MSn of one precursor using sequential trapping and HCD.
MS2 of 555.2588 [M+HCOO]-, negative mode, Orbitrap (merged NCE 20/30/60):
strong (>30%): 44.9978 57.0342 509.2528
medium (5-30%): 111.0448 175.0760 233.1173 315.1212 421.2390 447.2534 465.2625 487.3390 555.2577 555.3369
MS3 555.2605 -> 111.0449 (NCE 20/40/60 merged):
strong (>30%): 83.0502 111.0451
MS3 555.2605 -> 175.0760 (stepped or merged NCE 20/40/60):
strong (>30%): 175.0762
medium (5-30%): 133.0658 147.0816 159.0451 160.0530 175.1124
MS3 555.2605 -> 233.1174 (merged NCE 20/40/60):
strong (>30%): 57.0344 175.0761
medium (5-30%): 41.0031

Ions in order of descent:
C31H39O9- -(C25H32O7)-> C6H7O2-
C31H39O9- -(C20H28O7)-> C11H11O2-
C31H39O9- -(C17H22O6)-> C14H17O3-
MolecularFormula: C30H38O7. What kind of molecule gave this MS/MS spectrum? Lipids and lipid-like molecules / Prenol lipids. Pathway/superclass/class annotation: Terpenoids / Sesquiterpenoids. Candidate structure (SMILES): C=C1C(=O)OC2CC(C)C3(O)C=C(C(C)=O)C4(CC3CC12)C(=O)OC1CC(C)C(CCC(C)=O)=CCC14. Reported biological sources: Xanthium strumarium, Xanthium pungens.
